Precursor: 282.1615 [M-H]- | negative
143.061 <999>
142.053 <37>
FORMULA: C17H21N3O
SMILES: CCC1(CNC(=O)c2c[nH]c(-c3ccccc3)n2)CCC1
INSTRUMENT: Bruker timsTOF Pro 2
COLLISION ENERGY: 60 eV
CCS: 175.8
